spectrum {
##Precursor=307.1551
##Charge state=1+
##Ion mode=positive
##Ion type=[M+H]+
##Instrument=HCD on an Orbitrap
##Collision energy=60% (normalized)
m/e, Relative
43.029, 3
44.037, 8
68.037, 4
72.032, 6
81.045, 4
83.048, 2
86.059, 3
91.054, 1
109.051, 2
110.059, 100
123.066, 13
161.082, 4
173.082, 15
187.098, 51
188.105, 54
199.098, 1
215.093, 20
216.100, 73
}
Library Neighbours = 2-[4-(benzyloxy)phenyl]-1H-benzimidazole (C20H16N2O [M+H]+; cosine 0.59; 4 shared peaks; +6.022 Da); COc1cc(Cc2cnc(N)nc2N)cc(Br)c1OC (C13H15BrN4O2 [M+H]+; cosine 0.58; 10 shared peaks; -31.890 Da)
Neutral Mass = 306.1481
Candidate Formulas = C14H23FO6 (-0.1 ppm), C18H18N4O (-0.8 ppm), C15H27FOS2 (-3.0 ppm); 14 CHNOPSFCl formulas within 5 ppm
Formula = C18H18N4O
Neutral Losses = C7H8 (toluene) to 215.093
Smiles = Nc1ncc(Cc2ccc(OCc3ccccc3)cc2)c(N)n1
